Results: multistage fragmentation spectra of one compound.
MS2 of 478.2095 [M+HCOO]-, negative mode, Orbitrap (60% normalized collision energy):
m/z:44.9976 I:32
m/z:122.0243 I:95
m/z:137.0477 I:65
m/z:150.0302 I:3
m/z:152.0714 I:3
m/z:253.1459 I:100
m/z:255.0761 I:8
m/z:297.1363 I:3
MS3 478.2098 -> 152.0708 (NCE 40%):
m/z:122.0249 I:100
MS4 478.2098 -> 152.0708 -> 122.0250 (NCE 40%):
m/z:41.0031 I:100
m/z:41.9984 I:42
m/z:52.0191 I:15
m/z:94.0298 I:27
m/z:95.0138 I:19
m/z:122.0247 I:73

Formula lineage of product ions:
C25H28N5O5- -(C17H18N4O3)-> C8H10NO2- -(C2H6)-> C6H4NO2-
What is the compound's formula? C24H27N5O3. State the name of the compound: 3-(2,4-DIMETHOXYPHENYL)-1-{3-[6-(PIPERIDIN-1-YL)PYRIDAZIN-3-YL]PHENYL}UREA. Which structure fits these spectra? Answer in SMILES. C1CCCN(c2ccc(-c3cccc(NC(=O)Nc4ccc(OC)cc4OC)c3)nn2)C1.
